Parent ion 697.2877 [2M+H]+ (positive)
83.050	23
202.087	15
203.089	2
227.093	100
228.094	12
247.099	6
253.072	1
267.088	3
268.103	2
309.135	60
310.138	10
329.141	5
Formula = C17H18F2N4O2
Smiles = Cc1[nH]nc(C(F)F)c1NC(=O)c1cccc(NC(=O)C2CC2C)c1
Instrument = Bruker timsTOF Pro 2
Collision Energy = 60 eV
Ccs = 272.3
